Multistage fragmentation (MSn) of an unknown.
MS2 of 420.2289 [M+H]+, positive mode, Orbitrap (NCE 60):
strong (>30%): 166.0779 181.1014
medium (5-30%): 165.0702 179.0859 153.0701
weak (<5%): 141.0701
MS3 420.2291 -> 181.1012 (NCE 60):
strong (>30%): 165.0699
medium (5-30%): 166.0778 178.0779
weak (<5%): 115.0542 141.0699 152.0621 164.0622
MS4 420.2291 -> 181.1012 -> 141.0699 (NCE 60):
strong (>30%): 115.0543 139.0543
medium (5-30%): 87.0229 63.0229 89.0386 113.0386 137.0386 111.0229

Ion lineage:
C25H30N3O3+ -(C11H17N3O3)-> C14H13+ -(C3H4)-> C11H9+
1. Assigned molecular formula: C25H29N3O3
2. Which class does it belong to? Biphenyls and derivatives
3. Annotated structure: COc1nc(OCc2cccc(-c3ccccc3)c2C)ccc1CNCCNC(C)=O
